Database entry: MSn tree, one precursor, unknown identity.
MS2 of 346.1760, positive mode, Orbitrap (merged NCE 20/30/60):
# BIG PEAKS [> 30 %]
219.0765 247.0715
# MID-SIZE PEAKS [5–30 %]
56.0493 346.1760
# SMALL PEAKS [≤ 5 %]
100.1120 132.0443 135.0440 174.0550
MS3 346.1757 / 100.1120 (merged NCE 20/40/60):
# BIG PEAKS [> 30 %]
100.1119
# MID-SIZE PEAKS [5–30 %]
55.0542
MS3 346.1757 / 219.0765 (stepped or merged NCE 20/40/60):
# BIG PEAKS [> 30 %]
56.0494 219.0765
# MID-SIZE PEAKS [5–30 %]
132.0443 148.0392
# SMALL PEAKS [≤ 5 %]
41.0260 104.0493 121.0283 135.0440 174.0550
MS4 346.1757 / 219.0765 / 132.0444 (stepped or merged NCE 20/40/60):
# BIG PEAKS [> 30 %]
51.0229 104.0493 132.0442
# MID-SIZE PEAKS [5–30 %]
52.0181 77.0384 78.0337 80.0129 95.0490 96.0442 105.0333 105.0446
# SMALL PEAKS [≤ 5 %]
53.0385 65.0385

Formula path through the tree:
C18H24N3O4+, minus C12H10N2O4 gives C6H14N+
C18H24N3O4+, minus C7H13NO gives C11H11N2O3+, minus C3H5NO2 gives C8H6NO+
Q: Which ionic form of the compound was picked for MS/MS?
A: [M+H]+
Q: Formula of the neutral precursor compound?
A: C18H23N3O4
Q: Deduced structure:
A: CC1CCN(C(=O)CN2CCN(c3ccc4c(c3)OCO4)C2=O)CC1
